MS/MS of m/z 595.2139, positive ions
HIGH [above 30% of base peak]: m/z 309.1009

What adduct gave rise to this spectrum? [2M+Na]+. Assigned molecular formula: C16H15FN2O2. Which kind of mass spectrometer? Bruker timsTOF Pro 2. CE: 20/40/60 eV combined. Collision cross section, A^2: 232.1.
